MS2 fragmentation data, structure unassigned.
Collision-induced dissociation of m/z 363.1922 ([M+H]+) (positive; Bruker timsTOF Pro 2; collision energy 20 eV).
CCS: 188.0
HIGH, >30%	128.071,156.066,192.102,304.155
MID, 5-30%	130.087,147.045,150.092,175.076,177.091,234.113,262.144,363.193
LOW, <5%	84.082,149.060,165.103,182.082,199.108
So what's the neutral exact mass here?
362.1842
The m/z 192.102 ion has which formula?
C11H14NO2+
Neutral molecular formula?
C19H26N2O5
Q: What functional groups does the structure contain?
carboxylic acid; amide; benzene ring; pyrrolidine
Translate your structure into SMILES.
CCOc1ccccc1C(CC(=O)N1CCC(C)(C(=O)O)C1)NC(C)=O
Putative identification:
1-[3-acetamido-3-(2-ethoxyphenyl)propanoyl]-3-methylpyrrolidine-3-carboxylic acid
